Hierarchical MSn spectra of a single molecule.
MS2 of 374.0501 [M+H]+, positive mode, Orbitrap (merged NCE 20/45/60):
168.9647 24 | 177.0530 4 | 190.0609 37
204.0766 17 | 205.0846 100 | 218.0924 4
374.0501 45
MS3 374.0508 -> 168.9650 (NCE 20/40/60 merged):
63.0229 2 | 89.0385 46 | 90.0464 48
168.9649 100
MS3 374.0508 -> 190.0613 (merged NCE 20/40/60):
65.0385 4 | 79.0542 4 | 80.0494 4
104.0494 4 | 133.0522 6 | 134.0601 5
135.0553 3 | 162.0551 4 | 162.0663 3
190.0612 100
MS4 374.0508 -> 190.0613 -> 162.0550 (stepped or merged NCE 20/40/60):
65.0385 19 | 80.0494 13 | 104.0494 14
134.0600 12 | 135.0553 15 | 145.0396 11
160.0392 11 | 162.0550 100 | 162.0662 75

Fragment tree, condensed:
C17H17BrN3O2+ -(C10H11N3O2)-> C7H6Br+
C17H17BrN3O2+ -(C8H9Br)-> C9H8N3O2+ -(N2)-> C9H8NO2+
1. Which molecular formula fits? C17H16BrN3O2
2. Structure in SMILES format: O=c1[nH]n2c(=O)c3c([nH]c2c1Cc1cccc(Br)c1)CCCC3
